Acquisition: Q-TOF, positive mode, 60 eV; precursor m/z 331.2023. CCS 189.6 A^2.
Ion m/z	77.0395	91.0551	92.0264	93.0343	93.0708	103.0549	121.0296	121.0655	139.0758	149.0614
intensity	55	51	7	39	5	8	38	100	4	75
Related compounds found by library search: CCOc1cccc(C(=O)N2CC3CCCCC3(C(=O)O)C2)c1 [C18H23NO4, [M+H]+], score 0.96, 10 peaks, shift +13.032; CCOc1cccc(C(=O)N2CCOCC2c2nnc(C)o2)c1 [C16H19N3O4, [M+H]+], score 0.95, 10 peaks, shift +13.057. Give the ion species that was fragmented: [M+H]+. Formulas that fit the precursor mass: C12H26N8OS (0.0 ppm), C16H27FN2O4 (-1.4 ppm), C19H26N2O3 (+2.1 ppm), C17H28F2N2S (+2.7 ppm), C13H28F2N2O5 (-4.9 ppm); 25 CHNOPSFCl formulas within 10 ppm. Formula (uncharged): C19H26N2O3. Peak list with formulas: 149.0614 C9H9O2+; 121.0655 C8H9O+; 121.0296 C7H5O2+; 103.0549 C8H7+; 93.0343 C6H5O+; 92.0264 C6H4O+; 91.0551 C7H7+; 77.0395 C6H5+. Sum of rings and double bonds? 8. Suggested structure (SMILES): N1CCC2(CC1)CN(C(=O)c1cccc(OCC)c1)C1COCC12.
